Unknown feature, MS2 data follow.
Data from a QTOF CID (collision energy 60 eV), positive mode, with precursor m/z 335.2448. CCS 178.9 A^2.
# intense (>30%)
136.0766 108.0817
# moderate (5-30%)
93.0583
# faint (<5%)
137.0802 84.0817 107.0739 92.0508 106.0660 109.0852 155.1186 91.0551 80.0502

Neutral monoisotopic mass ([M+H]+): 335.2448 - 1.0073 = 334.2375 Da
Formula: C18H30N4O2, +1.9 ppm, RDBE 6 (one of 13 candidates at 10 ppm).
Consistent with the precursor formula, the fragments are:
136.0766 C8H10NO+, loss of C10H21N3O
108.0817 C7H10N+, loss of C11H21N3O2
107.0739 C7H9N+, loss of C11H22N3O2
93.0583 C6H7N+, loss of C12H24N3O2
92.0508 C6H6N+, loss of C12H25N3O2
84.0817 C5H10N+, loss of C13H21N3O2; tetrahydropyridinium (piperidine type)
Fragments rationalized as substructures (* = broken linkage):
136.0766 *Cc1c(C)cc(C)[nH]c1=O
Taken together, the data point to C1CC(N(CC)CC)CCN1C(=O)NCc1c(C)cc(C)[nH]c1=O (C18H30N4O2).
